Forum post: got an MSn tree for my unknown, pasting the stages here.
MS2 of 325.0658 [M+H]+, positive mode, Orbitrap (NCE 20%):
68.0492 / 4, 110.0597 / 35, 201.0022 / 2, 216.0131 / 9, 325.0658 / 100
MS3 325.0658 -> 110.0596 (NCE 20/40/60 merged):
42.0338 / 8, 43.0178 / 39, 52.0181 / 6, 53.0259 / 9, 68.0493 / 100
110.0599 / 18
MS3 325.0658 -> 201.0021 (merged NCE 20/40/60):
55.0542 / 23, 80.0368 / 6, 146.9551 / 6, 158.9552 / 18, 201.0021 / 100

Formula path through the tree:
C13H18BrN4O+ -(C7H10BrN3)-> C6H8NO+
C13H18BrN4O+ -(C6H8N2O)-> C7H10BrN2+
Neutral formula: C13H17BrN4O
SMILES: Cc1noc(C)c1CN1CC(Cn2cc(Br)cn2)C1
